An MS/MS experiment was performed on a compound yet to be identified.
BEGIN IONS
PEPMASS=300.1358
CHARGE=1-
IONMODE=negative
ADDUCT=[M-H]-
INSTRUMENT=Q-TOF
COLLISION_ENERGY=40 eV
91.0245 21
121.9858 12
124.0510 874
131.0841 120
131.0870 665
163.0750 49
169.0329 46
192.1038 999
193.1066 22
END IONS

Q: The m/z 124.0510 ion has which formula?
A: C5H6N3O-
Q: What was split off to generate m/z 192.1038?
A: C5H4N2O
Q: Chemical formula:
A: C16H19N3O3
Q: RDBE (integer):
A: 9
Q: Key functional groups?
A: carboxylic acid; amide; benzene ring; pyrazole
Q: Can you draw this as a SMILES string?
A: Cc1cccc(CC(CNC(=O)Cn2cccn2)C(=O)O)c1
